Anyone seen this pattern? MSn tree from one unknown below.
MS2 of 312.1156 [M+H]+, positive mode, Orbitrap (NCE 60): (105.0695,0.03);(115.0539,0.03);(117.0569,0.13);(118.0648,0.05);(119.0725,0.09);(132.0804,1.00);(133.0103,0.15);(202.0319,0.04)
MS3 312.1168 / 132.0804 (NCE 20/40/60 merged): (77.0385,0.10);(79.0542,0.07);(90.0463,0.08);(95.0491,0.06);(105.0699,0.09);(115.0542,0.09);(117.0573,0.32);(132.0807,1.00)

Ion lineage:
C17H18N3OS+, minus C8H8N2OS gives C9H10N+
{"formula": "C17H17N3OS", "smiles": "C(C(=O)Nc1sc(C)c(C)c1C#N)N1CCc2ccccc21"}
